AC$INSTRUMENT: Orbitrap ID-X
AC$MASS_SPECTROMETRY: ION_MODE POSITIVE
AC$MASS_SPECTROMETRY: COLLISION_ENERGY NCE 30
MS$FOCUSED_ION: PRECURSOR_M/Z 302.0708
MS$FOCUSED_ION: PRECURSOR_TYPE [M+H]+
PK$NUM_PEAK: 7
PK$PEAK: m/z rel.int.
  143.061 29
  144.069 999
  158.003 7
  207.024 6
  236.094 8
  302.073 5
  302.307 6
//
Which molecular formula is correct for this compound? C13H11N5O2S. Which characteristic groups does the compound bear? aniline nitrogen, sulfonamide, benzene ring, pyridine, pyrimidine. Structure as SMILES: Nc1ncc(S(=O)(=O)Nc2cccc3cccnc23)cn1.
